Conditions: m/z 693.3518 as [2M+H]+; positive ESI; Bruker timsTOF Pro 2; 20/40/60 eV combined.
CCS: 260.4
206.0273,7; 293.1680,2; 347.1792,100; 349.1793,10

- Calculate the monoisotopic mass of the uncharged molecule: 346.1715
- Empirical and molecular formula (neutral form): C19H26N2O2S
- SMILES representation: CCCC1CCCN(C(=O)c2ccc3c(c2)NC(=O)CCS3)CC1
